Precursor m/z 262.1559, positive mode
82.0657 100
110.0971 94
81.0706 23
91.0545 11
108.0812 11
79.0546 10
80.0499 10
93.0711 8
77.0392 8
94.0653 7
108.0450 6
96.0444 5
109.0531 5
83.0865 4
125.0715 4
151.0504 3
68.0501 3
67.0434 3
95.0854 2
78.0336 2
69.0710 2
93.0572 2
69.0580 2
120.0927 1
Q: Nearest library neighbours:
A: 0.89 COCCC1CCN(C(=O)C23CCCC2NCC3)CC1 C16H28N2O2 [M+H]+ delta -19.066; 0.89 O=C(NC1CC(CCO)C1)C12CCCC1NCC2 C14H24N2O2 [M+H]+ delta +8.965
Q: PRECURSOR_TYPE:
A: [M+H]+
Q: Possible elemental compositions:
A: C7H19N9S (+0.8 ppm), C14H19N3O2 (+3.4 ppm), C9H20ClN7 (+6.7 ppm); 9 CHNOPSFCl formulas within 10 ppm
Q: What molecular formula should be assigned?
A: C14H19N3O2
Q: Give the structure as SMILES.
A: C1CCC2NCCC12C(=O)NCc1cncc(O)c1
Q: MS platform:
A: Bruker timsTOF Pro 2
Q: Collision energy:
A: 60 eV
Q: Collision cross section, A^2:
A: 167.4
